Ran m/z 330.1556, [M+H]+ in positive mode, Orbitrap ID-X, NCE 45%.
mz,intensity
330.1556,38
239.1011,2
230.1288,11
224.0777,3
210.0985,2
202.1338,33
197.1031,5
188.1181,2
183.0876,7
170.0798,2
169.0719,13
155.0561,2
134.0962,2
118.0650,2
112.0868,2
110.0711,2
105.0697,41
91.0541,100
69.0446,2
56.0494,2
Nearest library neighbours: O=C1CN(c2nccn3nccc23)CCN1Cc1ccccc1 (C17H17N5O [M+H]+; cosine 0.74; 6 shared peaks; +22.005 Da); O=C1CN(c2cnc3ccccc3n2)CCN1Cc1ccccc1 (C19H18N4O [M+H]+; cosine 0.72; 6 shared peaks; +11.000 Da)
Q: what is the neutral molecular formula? C16H19N5O3
Deduce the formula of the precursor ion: C16H20N5O3+
What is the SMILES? c1(OC)nc(OC)nc(N2CCN(Cc3ccccc3)C(=O)C2)n1
Name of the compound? 1-benzyl-4-(4,6-dimethoxy-1,3,5-triazin-2-yl)piperazin-2-one
